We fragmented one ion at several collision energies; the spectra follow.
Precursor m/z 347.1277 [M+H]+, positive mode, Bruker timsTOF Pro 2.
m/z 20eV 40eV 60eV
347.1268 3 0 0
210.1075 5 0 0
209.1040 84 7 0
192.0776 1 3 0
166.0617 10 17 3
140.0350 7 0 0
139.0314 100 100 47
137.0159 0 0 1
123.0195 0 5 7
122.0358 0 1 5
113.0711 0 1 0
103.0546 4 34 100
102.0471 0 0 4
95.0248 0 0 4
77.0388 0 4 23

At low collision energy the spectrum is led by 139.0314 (C8H8Cl+); at high energy, 103.0546 (C8H7+) takes over.
FRAGMENTS: 209.1040 C9H13N4O2+, 166.0617 C7H8N3O2+, 139.0314 C8H8Cl+, 103.0546 C8H7+, 77.0388 C6H5+
FORMULA: C17H19ClN4O2
SMILES: CC(c1ccc(Cl)cc1)N1CCN(C(=O)c2ccc(=O)[nH]n2)CC1
